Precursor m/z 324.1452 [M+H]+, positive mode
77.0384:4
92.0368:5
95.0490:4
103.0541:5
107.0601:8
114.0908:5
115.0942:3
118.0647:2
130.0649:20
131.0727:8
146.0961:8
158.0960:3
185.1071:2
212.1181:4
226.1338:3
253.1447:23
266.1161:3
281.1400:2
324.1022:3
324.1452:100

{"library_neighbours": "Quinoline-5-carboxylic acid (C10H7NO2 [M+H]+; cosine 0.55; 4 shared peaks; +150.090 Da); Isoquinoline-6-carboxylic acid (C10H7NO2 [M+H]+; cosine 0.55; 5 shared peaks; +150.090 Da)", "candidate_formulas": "C17H17N5O2 (-0.9 ppm), C11H22ClF4N3O (-2.6 ppm), C11H23Cl2N7 (-3.9 ppm); 17 CHNOPSFCl formulas within 5 ppm", "formula": "C17H17N5O2", "fragments": "103.0541 C8H7+, 77.0384 C6H5+", "diagnostic_ions": "77.0384 = phenyl", "smiles": "c12c(=O)[nH]c(=O)n(C)c1nc1n(-c3ccccc3CC)c(C)cn21", "name": "8-(2-ethylphenyl)-1,7-dimethyl-1,3,5-trihydro-4-imidazolino[1,2-h]purine-2,4-d ione", "instrument": "Orbitrap ID-X, MSn scans merged into one pseudo-MS2", "collision_energy": "merged NCE 20/40/60"}
